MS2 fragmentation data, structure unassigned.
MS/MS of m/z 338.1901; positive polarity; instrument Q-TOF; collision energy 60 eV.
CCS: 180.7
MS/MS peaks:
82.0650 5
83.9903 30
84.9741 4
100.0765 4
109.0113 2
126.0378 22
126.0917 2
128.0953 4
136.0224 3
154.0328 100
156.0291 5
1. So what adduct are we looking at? [M+H]+
2. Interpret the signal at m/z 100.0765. C5H10NO+
3. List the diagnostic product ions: 100.0765 = methylene-morpholinium
4. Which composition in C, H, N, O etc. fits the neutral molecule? C17H27N3O2S
5. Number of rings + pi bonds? 6
6. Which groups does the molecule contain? amide, tertiary amine, morpholine, pyrrolidine, thiazole
7. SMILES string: CCC1CN(C(=O)c2csc(C(C)C)n2)CC1N1CCOCC1
